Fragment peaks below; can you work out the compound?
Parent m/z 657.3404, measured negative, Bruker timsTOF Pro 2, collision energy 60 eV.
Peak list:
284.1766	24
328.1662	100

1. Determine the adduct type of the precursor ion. [2M-H]-
2. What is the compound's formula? C18H23N3O3
3. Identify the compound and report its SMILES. CC(C)(C(=O)O)C1CCCN(C(=O)c2ccc3c(c2)ncn3C)C1
